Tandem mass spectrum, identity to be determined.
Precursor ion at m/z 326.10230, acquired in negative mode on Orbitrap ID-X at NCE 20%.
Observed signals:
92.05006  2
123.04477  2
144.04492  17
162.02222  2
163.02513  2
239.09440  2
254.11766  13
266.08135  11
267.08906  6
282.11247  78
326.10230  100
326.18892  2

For [M-H]- the neutral molecule weighs 326.10230 + 1.0073 = 327.1096.
At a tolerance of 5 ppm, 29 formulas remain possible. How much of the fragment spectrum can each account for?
C10H21N3O7S -1.4 ppm, 76%
C16H19F2NO2S -2.7 ppm, 97%
C18H17NO5 -3.4 ppm, 97%
C9H19FN5O5P -3.7 ppm, 84%
C10H19ClFN5O4 -4.2 ppm, 83%
Parsimony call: C18H17NO5 (-3.4 ppm, RDBE 11) beats C16H19F2NO2S, which covers the fragments equally but needs more heteroatom kinds.
Fragment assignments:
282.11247 C17H16NO3-, loss of carbon dioxide (CO2)
267.08906 C16H13NO3-, loss of C2H3O2
266.08135 C16H12NO3-, loss of C2H4O2
254.11766 C16H16NO2-, loss of C2O3
144.04492 C9H6NO-, loss of C9H10O4
Which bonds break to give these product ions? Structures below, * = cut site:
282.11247 *c1ccccc1NC(=O)C=Cc1ccc(OC)c(OC)c1
144.04492 *C=CC(=O)Nc1ccccc1*
Based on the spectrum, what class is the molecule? Cinnamic acids and derivatives / Cinnamic acid amides
Spectrum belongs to tranilast (C18H17NO5); structure given as O=C(O)c1ccccc1NC(=O)C=Cc1ccc(OC)c(OC)c1.
